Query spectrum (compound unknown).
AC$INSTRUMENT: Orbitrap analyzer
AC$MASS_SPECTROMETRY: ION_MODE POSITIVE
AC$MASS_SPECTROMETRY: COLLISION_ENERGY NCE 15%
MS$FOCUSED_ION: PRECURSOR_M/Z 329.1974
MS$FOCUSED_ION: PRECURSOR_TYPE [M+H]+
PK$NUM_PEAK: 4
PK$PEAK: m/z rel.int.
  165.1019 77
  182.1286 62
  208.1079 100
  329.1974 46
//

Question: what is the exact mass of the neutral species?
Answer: 328.1899
Question: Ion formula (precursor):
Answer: C18H25N4O2+
Question: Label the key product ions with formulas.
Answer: 208.1079 C10H14N3O2+, 182.1286 C9H16N3O+, 165.1019 C9H13N2O+
Question: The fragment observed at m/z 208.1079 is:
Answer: C10H14N3O2+
Question: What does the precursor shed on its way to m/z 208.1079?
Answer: C8H11N
Question: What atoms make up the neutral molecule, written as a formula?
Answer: C18H24N4O2
Question: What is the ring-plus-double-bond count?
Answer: 9
Question: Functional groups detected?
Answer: urea; benzene ring; piperidine
Question: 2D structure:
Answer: Cc1c(C2CCN(C(=O)NCCc3ccccc3)CC2)noc1N
Question: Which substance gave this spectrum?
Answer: 4-(5-AMINO-4-METHYL-1,2-OXAZOL-3-YL)-N-(2-PHENYLETHYL)PIPERIDINE-1-CARBOXAMIDE
